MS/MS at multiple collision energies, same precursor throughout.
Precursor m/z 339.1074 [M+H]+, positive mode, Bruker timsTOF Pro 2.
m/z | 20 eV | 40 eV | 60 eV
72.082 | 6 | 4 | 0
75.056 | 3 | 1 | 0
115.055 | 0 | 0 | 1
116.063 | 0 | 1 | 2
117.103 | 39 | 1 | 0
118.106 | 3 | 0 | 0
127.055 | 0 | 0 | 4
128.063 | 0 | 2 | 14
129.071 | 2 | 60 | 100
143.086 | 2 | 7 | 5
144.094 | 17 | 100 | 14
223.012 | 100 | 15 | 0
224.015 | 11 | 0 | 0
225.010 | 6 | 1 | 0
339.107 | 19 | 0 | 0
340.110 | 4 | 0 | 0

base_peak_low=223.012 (C11H12Br+); base_peak_high=129.071 (C10H9+)
Question: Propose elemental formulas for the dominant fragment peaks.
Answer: 223.012 C11H12Br+; 144.094 C11H12+; 129.071 C10H9+; 128.063 C10H8+; 117.103 C5H13N2O+
Question: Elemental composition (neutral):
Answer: C16H23BrN2O
Question: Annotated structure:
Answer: CC(C)NCC(=O)NC1CCCCc2cc(Br)ccc21
